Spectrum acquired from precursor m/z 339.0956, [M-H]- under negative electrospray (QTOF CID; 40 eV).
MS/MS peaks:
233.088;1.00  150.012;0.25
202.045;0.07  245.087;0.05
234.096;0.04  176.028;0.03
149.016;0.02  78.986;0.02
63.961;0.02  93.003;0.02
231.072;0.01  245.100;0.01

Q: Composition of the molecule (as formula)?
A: C14H20N4O2S2
Q: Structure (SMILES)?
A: CS(=O)(=O)CCN1CCC(Nc2ncnc3ccsc23)CC1
